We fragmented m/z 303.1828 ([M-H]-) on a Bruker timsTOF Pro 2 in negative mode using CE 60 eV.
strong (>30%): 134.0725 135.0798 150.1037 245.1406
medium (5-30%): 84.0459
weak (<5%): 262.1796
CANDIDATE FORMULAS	C16H24N4O2 (+0.5 ppm), C16H32OS2 (+2.0 ppm), C14H29N2O3P (-4.9 ppm), C14H23F3N4 (+8.5 ppm), C16H29FO2S (+9.4 ppm); 13 CHNOPSFCl formulas within 10 ppm
FORMULA	C16H24N4O2
RDBE	7
SMILES	CC(=O)N1CCCC(C(=O)Nc2cnc(C(C)(C)C)nc2)C1
